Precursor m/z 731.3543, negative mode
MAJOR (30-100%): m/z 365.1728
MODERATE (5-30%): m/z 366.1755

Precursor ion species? [2M-H]-. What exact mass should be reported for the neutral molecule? 366.1804. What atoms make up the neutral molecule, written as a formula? C19H22N6O2. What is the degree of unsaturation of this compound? 12. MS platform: Bruker timsTOF Pro 2. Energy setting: 20/40/60 eV combined. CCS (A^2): 263.4.
